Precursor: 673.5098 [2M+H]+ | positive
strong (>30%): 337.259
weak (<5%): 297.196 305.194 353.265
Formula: C18H32N4O2
Instrument: Bruker timsTOF Pro 2
Collision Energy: 20 eV
Ccs: 261.9
